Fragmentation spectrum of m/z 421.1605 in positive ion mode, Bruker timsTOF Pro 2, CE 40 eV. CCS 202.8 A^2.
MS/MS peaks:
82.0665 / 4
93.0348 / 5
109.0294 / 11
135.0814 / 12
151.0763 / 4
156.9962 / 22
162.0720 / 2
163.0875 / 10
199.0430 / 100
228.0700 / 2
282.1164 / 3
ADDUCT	[M+H]+
FORMULA	C21H25FN2O4S
GROUPS	amide, sulfonamide, benzene ring, piperidine, aryl fluoride
SMILES	CCCOc1ccc(S(=O)(=O)N2CCC(C(=O)Nc3ccc(F)cc3)CC2)cc1
